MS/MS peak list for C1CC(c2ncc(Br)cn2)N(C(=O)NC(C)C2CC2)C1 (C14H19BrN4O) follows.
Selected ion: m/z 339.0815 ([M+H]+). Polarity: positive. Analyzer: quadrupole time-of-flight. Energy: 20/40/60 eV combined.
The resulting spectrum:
STRONG (30-100%)	158.9559 [C4H4BrN2+] / 228.0138 [C8H11BrN3+] / 253.9927 [C9H9BrN3O+]
MEDIUM (5-30%)	70.0653 [C4H8N+] / 132.0688 [C8H8N2+] / 210.9868 [C8H8BrN2+]
